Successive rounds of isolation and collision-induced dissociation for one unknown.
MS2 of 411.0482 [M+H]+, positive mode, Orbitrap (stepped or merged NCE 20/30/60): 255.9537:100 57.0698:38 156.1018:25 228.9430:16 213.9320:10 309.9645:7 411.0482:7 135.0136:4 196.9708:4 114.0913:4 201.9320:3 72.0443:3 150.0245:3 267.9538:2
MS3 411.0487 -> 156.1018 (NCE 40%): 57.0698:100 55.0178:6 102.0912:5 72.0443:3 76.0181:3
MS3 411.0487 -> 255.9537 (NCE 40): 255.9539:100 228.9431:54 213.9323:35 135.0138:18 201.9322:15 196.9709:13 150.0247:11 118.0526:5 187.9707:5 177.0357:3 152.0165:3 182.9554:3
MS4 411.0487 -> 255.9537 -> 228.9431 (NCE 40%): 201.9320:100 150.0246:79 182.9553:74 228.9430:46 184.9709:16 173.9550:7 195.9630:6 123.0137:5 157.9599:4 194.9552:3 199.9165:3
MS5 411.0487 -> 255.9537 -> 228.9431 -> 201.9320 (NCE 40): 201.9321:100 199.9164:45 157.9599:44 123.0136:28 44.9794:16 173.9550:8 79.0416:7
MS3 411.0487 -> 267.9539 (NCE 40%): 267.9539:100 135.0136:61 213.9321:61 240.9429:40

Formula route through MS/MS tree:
C16H20BrN4O2S+ -(C8H6BrN3S)-> C8H14NO2+
C16H20BrN4O2S+ -(C8H13NO2)-> C8H7BrN3S+ -(CHN)-> C7H6BrN2S+ -(CHN)-> C6H5BrNS+
C16H20BrN4O2S+ -(C7H13NO2)-> C9H7BrN3S+
Formula	C16H19BrN4O2S
Smiles	CC(C)(C)C(=O)NCCC(=O)Nc1nc(-c2ccc(Br)cn2)cs1
